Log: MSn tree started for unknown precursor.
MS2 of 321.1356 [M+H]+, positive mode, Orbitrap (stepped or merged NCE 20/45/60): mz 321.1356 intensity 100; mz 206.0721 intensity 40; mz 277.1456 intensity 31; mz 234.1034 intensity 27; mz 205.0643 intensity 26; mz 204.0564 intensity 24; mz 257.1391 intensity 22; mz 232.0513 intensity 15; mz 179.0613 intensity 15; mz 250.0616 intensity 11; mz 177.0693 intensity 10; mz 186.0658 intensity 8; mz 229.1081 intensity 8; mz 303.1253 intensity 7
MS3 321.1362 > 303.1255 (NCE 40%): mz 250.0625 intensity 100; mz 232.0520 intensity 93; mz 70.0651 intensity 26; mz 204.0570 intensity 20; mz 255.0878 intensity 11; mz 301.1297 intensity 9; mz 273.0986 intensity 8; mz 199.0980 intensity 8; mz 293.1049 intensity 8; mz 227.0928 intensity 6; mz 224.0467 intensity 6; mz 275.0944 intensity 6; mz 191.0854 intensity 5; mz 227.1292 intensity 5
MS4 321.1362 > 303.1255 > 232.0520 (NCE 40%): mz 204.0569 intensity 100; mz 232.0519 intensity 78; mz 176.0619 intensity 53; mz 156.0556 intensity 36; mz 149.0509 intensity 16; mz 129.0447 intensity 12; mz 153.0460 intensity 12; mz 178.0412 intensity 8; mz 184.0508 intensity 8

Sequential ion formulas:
C15H18FN4O3+ -(H2O)-> C15H16FN4O2+ -(C4H9N)-> C11H7FN3O2+
Elemental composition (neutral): C15H17FN4O3
SMILES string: CCn1cc(C(=O)O)c(=O)c2cc(F)c(N3CCNCC3)nc21
Compound: enoxacin
